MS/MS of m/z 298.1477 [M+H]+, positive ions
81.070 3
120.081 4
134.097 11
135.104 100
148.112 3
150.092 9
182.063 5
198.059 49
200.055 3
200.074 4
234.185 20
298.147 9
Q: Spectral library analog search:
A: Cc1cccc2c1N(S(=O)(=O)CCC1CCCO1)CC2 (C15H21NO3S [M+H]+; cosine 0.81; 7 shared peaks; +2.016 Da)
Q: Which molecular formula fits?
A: C15H23NO3S
Q: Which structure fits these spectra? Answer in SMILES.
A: CCc1cccc(C)c1NS(=O)(=O)CC1CCCCO1
Q: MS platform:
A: Bruker timsTOF Pro 2
Q: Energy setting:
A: 20 eV
Q: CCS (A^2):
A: 171.7
